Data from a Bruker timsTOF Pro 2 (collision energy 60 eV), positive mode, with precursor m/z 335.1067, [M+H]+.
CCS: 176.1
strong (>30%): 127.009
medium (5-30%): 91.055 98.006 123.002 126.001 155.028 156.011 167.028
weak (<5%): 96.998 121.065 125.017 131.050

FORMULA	C16H18N2O4S
SMILES	COCc1nc(C(=O)N2CCOc3ccccc3C2CO)cs1
NAME	{4-[2-(methoxymethyl)-1,3-thiazole-4-carbonyl]-2,3,4,5-tetrahydro-1,4-benzoxazepin-5-yl}methanol
